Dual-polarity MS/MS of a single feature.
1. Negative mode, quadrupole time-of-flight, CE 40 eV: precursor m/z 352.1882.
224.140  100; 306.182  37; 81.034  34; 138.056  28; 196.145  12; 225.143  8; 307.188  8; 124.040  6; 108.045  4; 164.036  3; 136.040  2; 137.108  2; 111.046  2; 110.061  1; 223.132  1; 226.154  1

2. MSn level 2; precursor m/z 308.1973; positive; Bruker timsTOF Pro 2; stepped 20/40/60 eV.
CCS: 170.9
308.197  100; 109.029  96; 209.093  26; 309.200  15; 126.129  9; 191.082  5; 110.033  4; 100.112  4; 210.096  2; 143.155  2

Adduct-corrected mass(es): 307.1900 from 352.1882 as [M+HCOO]-, 307.1900 from 308.1973 as [M+H]+.
- Anyone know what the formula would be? C16H25N3O3
- Peak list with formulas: from the [M+H]+ precursor, 209.093 C10H13N2O3+; 191.082 C10H11N2O2+; 126.129 C8H16N+; 109.029 C6H5O2+; 100.112 C6H14N+
- Proposed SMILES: Cc1occc1C(=O)NCC(=O)NCCN1CCCCC1C
